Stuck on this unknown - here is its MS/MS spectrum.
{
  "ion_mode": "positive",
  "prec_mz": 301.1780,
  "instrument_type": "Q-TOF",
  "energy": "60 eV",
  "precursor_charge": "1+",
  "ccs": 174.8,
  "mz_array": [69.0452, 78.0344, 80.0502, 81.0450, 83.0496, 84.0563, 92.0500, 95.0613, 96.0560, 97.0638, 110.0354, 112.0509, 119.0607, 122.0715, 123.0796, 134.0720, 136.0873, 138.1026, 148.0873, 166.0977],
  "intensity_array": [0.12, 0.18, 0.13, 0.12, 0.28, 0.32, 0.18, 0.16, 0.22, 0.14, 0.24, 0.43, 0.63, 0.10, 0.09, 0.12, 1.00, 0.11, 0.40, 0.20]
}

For [M+H]+ the neutral molecule weighs 301.1780 - 1.0073 = 300.1707.
A 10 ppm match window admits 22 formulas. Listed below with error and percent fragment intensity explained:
C12H21FN6O2 -0.9 ppm, 100%
C13H25N4O2P -2.6 ppm, 100%
C15H20N6O +2.9 ppm, 100%
C14H25ClN4O -3.2 ppm, 78%
C12H24N6OS -8.4 ppm, 100%
Candidate C15H20N6O preferred (+2.9 ppm, RDBE 9); candidates such as C12H21FN6O2 achieve the same coverage only with more heteroatom kinds.
Fragment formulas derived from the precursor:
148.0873 C8H10N3+, loss of C7H11N3O
136.0873 C7H10N3+, loss of C8H11N3O
119.0607 C7H7N2+, loss of C8H14N4O
112.0509 C4H6N3O+, loss of C11H15N3
110.0354 C4H4N3O+, loss of C11H17N3
84.0563 C3H6N3+, loss of C12H15N3O
83.0496 C5H7O+, loss of C10H14N6
These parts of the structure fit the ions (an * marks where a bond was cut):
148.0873 *CNc1ccnc(C2CC2)n1
136.0873 *Nc1ccnc(C2CC2)n1
119.0607 *c1ccnc(C2CC2)n1
112.0509 *OC(*)c1nnc(C)[nH]1
What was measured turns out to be O1CCC(CNc2ccnc(C3CC3)n2)C1c1nnc(C)[nH]1, i.e. C15H20N6O.
